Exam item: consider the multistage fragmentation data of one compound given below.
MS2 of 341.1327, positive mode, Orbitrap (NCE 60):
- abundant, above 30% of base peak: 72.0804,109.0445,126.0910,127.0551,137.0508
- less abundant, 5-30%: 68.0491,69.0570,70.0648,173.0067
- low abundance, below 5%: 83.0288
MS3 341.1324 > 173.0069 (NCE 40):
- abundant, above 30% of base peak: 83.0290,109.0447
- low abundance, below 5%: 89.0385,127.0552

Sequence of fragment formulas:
C16H22FN2O3S+ -(C9H16N2O)-> C7H6FO2S+
Question: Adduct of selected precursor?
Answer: [M+H]+
Question: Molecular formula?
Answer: C16H21FN2O3S
Question: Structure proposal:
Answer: Cc1cc(F)cc(S(=O)(=O)N2CCC(C(=O)N3CCCC3)C2)c1
